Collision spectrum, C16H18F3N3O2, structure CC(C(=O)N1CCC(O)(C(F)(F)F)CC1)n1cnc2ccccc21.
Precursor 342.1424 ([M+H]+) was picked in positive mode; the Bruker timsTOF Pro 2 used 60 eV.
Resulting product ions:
Mz: 196.0948, abundance: 100 / Mz: 150.0529, abundance: 81 / Mz: 119.0609, abundance: 21 / Mz: 178.0846, abundance: 14 / Mz: 130.0466, abundance: 13 / Mz: 132.0626, abundance: 12 / Mz: 168.0637, abundance: 12 / Mz: 152.0685, abundance: 11 / Mz: 145.0762, abundance: 8 / Mz: 103.0359, abundance: 7 / Mz: 115.0357, abundance: 7 / Mz: 80.0504, abundance: 6 / Mz: 81.0576, abundance: 5 / Mz: 129.0512, abundance: 4 / Mz: 170.0791, abundance: 4 / Mz: 77.0205, abundance: 3 / Mz: 148.0372, abundance: 3 / Mz: 92.0505, abundance: 3 / Mz: 85.0453, abundance: 3 / Mz: 135.0417, abundance: 3
